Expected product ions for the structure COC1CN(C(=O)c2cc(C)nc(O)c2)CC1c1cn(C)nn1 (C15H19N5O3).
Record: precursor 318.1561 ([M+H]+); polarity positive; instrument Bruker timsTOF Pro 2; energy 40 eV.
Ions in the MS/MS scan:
peak | M/Z | height
:-: | :-: | :-:
1 | 108.045 | 100
2 | 136.040 | 63
3 | 80.050 | 14
4 | 111.068 | 12
5 | 94.066 | 12
6 | 121.076 | 11
7 | 107.062 | 8
8 | 199.087 | 7
